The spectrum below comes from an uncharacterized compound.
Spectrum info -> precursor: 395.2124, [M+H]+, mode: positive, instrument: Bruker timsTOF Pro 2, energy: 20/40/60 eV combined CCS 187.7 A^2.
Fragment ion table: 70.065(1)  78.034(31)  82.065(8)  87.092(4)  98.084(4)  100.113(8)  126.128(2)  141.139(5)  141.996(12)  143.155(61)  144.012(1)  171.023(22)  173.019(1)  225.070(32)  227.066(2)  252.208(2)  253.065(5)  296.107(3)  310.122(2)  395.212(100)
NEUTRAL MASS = 394.2039
PRECURSOR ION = C19H31N4O3S+
FRAGMENTS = 143.155 C8H19N2+; 141.996 C5H4NO2S+; 100.113 C6H14N+; 82.065 C5H8N+; 78.034 C5H4N+
FORMULA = C19H30N4O3S
RDBE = 7
GROUPS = amide; tertiary amine; sulfonamide; pyridine; piperidine; piperazine
SMILES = CC(C)C1CN(C)CCN1C(=O)C1CCN(S(=O)(=O)c2cccnc2)CC1
